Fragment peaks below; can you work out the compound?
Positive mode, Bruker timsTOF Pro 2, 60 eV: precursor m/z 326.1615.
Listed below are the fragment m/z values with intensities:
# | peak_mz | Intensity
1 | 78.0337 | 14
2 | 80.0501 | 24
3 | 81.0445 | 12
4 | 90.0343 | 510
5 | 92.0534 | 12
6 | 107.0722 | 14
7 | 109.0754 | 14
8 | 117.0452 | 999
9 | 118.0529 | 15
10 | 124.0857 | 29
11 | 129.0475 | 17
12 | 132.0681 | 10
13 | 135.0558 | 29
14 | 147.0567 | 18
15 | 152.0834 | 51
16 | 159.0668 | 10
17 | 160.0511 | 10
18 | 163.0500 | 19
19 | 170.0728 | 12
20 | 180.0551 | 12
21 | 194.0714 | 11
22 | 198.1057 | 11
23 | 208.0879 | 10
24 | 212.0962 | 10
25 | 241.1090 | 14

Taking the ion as [M+H]+, the neutral mass is 326.1615 - 1.0073 = 325.1542 Da.
30 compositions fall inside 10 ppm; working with C17H19N5O2 (+1.1 ppm; RDBE 11).
Interpreting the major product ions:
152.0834 C7H10N3O+, loss of C10H10N2O
117.0452 C7H5N2+, loss of C10H15N3O2
90.0343 C6H4N+, loss of C11H16N4O2
Candidate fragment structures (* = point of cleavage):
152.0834 *c1nc(C2CCCN(*)C2)no1
117.0452 *c1ccc(C#N)c(C)n1
90.0343 *c1ccc(*)c(C)n1
Record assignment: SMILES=o1nc(C2CCCN(C(=O)c3ccc(C#N)c(C)n3)C2)nc1CC; formula=C17H19N5O2
